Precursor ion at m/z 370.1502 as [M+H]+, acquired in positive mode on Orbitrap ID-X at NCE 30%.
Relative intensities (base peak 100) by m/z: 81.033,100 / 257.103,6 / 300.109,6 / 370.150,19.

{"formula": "C18H19N5O4", "smiles": "c1c(C)n(Cc2ccco2)c2nc3c(c(=O)n(C(C)C(C)=O)c(=O)n3C)n12"}
